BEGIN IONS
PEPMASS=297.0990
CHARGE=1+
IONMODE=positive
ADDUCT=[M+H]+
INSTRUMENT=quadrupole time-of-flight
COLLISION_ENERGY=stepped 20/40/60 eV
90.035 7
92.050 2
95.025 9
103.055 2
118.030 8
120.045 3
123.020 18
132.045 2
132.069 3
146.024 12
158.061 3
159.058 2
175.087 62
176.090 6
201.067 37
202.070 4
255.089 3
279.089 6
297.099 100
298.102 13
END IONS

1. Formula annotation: C15H12N4O3
2. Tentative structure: Cc1cnc(-c2cccc(NC(=O)c3ccc(=O)[nH]n3)c2)o1
